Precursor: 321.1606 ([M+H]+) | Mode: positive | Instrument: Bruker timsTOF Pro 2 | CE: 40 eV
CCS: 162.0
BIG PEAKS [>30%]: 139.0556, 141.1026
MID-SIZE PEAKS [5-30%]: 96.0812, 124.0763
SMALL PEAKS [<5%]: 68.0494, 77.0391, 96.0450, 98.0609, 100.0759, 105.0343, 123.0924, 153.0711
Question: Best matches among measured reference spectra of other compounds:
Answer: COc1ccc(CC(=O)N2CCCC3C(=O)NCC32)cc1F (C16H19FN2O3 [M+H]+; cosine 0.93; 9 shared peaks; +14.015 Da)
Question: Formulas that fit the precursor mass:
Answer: C17H21FN2O3 (-0.9 ppm), C16H26ClFO3 (-6.6 ppm), C14H25ClN2O4 (+9.5 ppm); 34 CHNOPSFCl formulas within 10 ppm
Question: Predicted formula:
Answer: C17H21FN2O3
Question: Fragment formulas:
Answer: 141.1026 C7H13N2O+, 139.0556 C8H8FO+, 96.0812 C6H10N+
Question: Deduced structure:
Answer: c1(F)cc(CCC(=O)N2CCCC3C(=O)NCC32)ccc1OC
